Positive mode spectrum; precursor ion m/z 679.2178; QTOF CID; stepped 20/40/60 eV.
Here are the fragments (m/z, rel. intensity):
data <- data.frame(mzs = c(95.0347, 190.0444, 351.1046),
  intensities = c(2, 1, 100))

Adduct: [2M+Na]+
Neutral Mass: 328.1147
Formula: C14H15F3N4O2
Smiles: CC(O)(CNC(=O)Cn1cc(-c2ccccc2)nn1)C(F)(F)F
